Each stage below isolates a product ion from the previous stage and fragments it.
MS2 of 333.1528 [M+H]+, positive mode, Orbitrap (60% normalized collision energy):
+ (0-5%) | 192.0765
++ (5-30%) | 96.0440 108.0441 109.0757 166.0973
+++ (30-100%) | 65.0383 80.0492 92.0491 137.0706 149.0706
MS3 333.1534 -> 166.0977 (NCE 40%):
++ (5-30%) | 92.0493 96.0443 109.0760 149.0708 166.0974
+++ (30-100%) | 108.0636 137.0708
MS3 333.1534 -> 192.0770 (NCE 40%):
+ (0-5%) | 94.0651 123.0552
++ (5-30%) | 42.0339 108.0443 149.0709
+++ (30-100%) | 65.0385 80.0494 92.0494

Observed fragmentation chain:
C14H20F3N4O2+ -(C6H8F3NO)-> C8H12N3O+
C14H20F3N4O2+ -(C5H10F3N)-> C9H10N3O2+
Chemical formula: C14H19F3N4O2. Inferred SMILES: O=c1c2c(ncn1C)CN(C(=O)NC(C(C)C)C(F)(F)F)CC2.
